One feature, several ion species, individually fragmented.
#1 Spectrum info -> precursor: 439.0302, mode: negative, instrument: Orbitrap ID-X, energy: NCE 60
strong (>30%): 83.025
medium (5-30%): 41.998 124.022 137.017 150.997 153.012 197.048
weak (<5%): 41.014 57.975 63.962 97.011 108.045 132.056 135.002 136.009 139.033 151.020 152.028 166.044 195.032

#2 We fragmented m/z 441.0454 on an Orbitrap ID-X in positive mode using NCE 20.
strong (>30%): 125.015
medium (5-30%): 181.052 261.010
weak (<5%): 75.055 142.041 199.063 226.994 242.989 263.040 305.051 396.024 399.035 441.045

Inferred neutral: 440.0375 from 439.0302 as [M-H]-; 440.0381 from 441.0454 as [M+H]+
Q: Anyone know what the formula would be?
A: C17H17ClN4O4S2
Q: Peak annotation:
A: from the [M+H]+ precursor, 261.010 C9H10ClN2O3S+; 226.994 C8H7N2O2S2+; 181.052 C9H10ClN2+; 142.041 C7H9ClN+; 125.015 C7H6Cl+
Q: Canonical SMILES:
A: Cc1nc(-c2cc(S(=O)(=O)NCC(=O)NCc3ccccc3Cl)c(C)s2)no1
Q: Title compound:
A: N-[(2-CHLOROPHENYL)METHYL]-2-[2-METHYL-5-(5-METHYL-1,2,4-OXADIAZOL-3-YL)THIOPHENE-3-SULFONAMIDO]ACETAMIDE
